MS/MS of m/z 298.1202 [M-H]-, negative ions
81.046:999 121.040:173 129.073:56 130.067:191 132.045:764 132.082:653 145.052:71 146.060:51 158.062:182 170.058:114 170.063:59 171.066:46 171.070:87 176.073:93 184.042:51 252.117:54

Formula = C16H17N3O3
Fragments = 176.073 C10H10NO2-, 171.070 C11H9NO-, 158.062 C10H8NO-, 132.082 C9H10N-, 132.045 C8H6NO-, 130.067 C9H8N-, 121.040 C6H5N2O-, 81.046 C4H5N2-
Smiles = Cc1cnn(CC(=O)Nc2ccc(C3CC3C(=O)O)cc2)c1
Instrument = Bruker timsTOF Pro 2
Collision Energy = 40 eV
Ccs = 181.4
